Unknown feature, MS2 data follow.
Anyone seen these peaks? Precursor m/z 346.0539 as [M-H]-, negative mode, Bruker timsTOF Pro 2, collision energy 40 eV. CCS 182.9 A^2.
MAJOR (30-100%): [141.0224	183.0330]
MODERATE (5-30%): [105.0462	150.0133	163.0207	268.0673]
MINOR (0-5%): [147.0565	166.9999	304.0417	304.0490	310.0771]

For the [M-H]- case the neutral comes to 346.0539 + 1.0073 = 347.0612 Da.
101 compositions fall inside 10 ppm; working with C15H14ClN5OS (+1.2 ppm; RDBE 11).
With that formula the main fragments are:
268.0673 C13H10N5S-, loss of C2H3ClO
183.0330 C8H8ClN2O-, loss of C7H5N3S
150.0133 C6H4N3S-, loss of C9H9ClN2O
141.0224 C6H6ClN2-, loss of C9H7N3OS
105.0462 C6H5N2-, loss of C9H8ClN3OS
Identified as N-[4-chloro-3-({[3-(thiophen-2-yl)-1H-1,2,4-triazol-5-yl]methyl}amino)phenyl]acetamide (C15H14ClN5OS); SMILES: CC(=O)Nc1ccc(Cl)c(NCc2nc(-c3cccs3)n[nH]2)c1
